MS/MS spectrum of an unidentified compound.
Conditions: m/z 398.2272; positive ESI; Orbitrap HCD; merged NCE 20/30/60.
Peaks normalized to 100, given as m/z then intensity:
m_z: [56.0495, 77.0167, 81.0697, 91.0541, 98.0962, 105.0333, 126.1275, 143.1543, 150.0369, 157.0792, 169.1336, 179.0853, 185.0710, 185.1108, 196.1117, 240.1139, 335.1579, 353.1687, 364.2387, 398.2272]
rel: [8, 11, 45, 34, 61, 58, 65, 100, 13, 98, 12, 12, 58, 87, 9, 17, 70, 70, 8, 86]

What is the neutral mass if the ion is [M+H]+? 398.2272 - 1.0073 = 397.2199 Da.
Q: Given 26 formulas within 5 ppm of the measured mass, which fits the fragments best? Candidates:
C20H32FN3O2S 0.0 ppm, 93%
C23H31N3OS +2.9 ppm, 100%
C13H29F2N9OS +3.9 ppm, 83%
Top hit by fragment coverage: C23H31N3OS [+2.9 ppm, RDBE 10]
Observed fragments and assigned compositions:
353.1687 C21H25N2OS+, loss of dimethylamine or ethylamine (C2H7N)
335.1579 C21H23N2S+, loss of C2H9NO
185.1108 C9H17N2S+, loss of C14H15NO
157.0792 C7H13N2S+, loss of C16H19NO
143.1543 C8H19N2+, loss of C15H13NOS
126.1275 C8H16N+, loss of C15H16N2OS
98.0962 C6H12N+, loss of C17H20N2OS
Assign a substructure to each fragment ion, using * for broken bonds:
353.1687 *C1CCCCC1NC(=S)NC(c1ccccc1)C(O)c1ccccc1
335.1579 *C1CCCCC1NC(=S)NC(c1ccccc1)C(*)c1ccccc1
185.1108 *C(=S)NC1CCCCC1N(C)C
157.0792 *NC(=S)NC1CCCCC1*
Structure: CN(C)C1CCCCC1NC(=S)NC(c1ccccc1)C(O)c1ccccc1 (C23H31N3OS).
